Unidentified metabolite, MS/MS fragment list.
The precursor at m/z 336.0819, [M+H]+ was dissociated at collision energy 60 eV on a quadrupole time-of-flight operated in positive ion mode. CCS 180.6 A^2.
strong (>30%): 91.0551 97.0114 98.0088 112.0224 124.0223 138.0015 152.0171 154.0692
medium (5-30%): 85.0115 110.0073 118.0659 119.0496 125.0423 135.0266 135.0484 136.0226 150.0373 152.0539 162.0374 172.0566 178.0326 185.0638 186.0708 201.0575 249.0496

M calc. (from [M+H]+): 336.0819 - 1.0073 = 335.0746 Da
89 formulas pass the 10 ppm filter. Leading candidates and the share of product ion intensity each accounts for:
C15H14FN3O3S +1.9 ppm, 100%
C11H13F3N5O2P -3.8 ppm, 100%
C10H15ClFN7OS +4.4 ppm, 100%
Fragment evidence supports C15H14FN3O3S and C11H13F3N5O2P equally; accepted formula C15H14FN3O3S at +1.9 ppm with RDBE 10.
The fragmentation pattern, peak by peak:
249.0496 C12H10FN2OS+, loss of C3H5NO2
178.0326 C9H8NOS+, loss of C6H7FN2O2
162.0374 C9H8NS+, loss of C6H7FN2O3
150.0373 C8H8NS+, loss of C7H7FN2O3
135.0266 C8H7S+, loss of C7H8FN3O3
Parts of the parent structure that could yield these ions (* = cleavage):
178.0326 *C(=O)c1scnc1C1CCCC1
150.0373 *c1scnc1C1CCCC1
Which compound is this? 4-cyclopentyl-N-(2-fluoro-5-nitrophenyl)-1,3-thiazole-5-carboxamide, C15H14FN3O3S, SMILES O=C(Nc1cc([N+](=O)[O-])ccc1F)c1scnc1C1CCCC1.
